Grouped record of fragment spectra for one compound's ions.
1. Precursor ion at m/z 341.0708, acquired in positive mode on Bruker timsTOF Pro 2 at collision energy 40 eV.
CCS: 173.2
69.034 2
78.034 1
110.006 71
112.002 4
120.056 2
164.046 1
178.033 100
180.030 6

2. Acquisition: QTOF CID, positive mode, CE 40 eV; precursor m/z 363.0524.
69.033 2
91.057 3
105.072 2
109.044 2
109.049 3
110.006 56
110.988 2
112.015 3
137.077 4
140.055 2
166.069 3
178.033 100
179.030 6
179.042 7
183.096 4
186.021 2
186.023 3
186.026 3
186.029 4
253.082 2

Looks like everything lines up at 340.0635 from 341.0708 as [M+H]+, 340.0632 from 363.0524 as [M+Na]+ neutral.
{"formula": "C16H12N4O3S", "fragments": "from the [M+Na]+ precursor, 186.026 C7H5N3NaO2+; 178.033 C9H8NOS+", "smiles": "Cc1oc(-c2cccs2)nc1Cn1c(-c2ccccn2)noc1=O"}
